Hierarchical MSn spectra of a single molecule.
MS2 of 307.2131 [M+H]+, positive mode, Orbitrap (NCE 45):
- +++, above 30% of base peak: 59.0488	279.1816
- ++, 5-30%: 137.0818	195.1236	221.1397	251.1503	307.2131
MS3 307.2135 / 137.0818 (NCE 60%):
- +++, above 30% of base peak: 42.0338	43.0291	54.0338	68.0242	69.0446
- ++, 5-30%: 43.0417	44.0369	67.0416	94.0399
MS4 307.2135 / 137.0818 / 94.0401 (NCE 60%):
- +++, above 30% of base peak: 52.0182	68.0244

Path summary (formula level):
C16H27N4O2+, minus C10H18O2 gives C6H9N4+, minus C2H5N gives C4H4N3+
FORMULA: C16H26N4O2
SMILES: COCCn1c(C2CCC2)nnc1N1CCOC2(CCC2)C1
